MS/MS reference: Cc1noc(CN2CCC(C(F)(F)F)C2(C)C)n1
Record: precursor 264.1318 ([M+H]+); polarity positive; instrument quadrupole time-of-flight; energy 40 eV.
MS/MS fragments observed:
STRONG: [160.094 [C8H12F2N+], 180.100 [C8H13F3N+]]
MEDIUM: [74.041, 91.055, 93.071, 109.046, 111.061 [C7H8F+], 120.081, 131.067 [C7H9F2+], 140.087 [C8H11FN+]]
WEAK: [103.054, 113.076 [C7H10F+]]
Ion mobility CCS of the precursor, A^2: 153.0
